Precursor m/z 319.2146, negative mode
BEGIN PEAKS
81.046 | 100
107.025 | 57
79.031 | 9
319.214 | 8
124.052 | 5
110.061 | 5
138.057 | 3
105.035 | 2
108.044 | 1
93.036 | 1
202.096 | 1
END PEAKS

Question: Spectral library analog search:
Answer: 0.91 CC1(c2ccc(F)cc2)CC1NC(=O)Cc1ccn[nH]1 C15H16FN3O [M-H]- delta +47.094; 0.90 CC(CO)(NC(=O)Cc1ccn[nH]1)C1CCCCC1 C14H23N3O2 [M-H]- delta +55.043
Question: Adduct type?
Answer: [M-H]-
Question: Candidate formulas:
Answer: C10H28N10S (-0.1 ppm), C17H28N4O2 (+2.0 ppm), C16H33ClN2O2 (-3.7 ppm), C16H32O6 (+6.2 ppm), C12H26F2N8 (-9.3 ppm); 12 CHNOPSFCl formulas within 10 ppm
Question: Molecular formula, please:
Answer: C17H28N4O2
Question: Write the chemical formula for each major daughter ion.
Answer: 124.052 C5H6N3O-, 110.061 C6H8NO-, 107.025 C5H3N2O-, 81.046 C4H5N2-, 79.031 C4H3N2-
Question: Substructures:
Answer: amide; alcohol; tertiary amine; pyrazole
Question: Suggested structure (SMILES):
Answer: CCN1CC2(CC(O)C(NC(=O)Cc3ccn[nH]3)C2)C1C(C)C
Question: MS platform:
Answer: Bruker timsTOF Pro 2
Question: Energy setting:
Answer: 40 eV
Question: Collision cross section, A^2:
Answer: 184.6
